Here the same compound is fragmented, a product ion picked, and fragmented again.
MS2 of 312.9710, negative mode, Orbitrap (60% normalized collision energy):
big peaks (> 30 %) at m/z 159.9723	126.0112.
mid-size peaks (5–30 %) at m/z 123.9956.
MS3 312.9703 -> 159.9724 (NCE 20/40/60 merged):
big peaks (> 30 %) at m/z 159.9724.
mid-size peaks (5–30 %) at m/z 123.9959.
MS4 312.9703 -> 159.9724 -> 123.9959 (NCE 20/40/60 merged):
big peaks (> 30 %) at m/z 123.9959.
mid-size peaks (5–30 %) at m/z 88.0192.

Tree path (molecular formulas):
C13H8Cl3N2O- -(C7H4ClNO)-> C6H4Cl2N- -(ClH)-> C6H3ClN-
Adduct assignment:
[M-H]-
Formula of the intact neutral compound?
C13H9Cl3N2O
Chemical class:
Benzenoids > Benzene and substituted derivatives > Halobenzenes
Substance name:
Triclocarban
Molecular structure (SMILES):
O=C(Nc1ccc(Cl)cc1)Nc1ccc(Cl)c(Cl)c1
